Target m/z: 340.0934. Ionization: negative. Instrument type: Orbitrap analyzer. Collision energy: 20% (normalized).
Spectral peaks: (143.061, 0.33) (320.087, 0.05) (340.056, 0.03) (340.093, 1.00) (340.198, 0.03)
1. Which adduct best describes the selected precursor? [M-H]-
2. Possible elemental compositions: C15H17F2N3O2S (-0.8 ppm), C13H11F4N7 (-1.6 ppm), C10H20F5N3S2 (-3.5 ppm), C8H14F3N9OS (+3.7 ppm), C10H21ClN5O4P (-3.8 ppm); 41 CHNOPSFCl formulas within 5 ppm
3. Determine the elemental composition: C15H17F2N3O2S
4. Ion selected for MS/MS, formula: C15H16F2N3O2S-
5. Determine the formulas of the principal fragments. 320.087 C15H15FN3O2S-; 143.061 C9H7N2-
6. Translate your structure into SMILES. O=S(=O)(NC1CCC(F)(F)CC1)c1cnn(-c2ccccc2)c1
